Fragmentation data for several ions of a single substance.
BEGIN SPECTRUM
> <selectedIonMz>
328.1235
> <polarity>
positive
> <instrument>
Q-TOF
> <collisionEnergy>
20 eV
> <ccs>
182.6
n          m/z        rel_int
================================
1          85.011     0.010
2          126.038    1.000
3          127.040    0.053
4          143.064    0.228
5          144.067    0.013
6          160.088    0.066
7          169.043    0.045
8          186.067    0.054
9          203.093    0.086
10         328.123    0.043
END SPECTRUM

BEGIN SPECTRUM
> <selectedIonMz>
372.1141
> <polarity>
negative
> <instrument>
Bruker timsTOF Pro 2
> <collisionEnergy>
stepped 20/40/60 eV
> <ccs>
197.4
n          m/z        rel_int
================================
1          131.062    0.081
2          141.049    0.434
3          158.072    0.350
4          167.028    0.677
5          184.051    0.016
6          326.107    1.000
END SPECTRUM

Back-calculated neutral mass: 327.1162 from 328.1235 as [M+H]+; 327.1159 from 372.1141 as [M+HCOO]-.
Question: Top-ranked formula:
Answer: C16H17N5OS
Question: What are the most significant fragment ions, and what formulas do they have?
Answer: from the [M+H]+ precursor, 203.093 C10H11N4O+; 186.067 C10H8N3O+; 160.088 C9H10N3+; 143.064 C6H11N2S+; 126.038 C6H8NS+
Question: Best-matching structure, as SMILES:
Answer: Cc1nc(C(C)NC(=O)Nc2cnn(-c3ccccc3)c2)cs1
Question: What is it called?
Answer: 1-[1-(2-methyl-1,3-thiazol-4-yl)ethyl]-3-(1-phenyl-1H-pyrazol-4-yl)urea
